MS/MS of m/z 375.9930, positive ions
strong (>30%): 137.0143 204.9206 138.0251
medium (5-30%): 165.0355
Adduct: [M+H]+
Formula: C14H15BrClNO4
Fragments: 137.0143 C8H6Cl+
Smiles: O=C(O)C1CN(C(=O)CCc2cc(Cl)ccc2Br)CCO1
Instrument: Bruker timsTOF Pro 2
Collision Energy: 60 eV
Ccs: 169.5
